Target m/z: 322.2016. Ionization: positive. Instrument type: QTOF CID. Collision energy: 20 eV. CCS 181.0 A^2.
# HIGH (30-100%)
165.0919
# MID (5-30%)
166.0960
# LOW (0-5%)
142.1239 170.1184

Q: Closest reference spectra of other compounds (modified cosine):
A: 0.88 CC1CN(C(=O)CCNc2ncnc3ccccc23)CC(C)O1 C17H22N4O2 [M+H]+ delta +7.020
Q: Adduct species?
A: [M+H]+
Q: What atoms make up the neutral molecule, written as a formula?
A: C18H27NO4
Q: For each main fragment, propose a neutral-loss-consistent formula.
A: 170.1184 C9H16NO2+, 165.0919 C10H13O2+, 142.1239 C8H16NO+
Q: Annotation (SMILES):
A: COc1cc(C)c(CN(C)C(=O)C2(O)CCCCC2)cc1OC
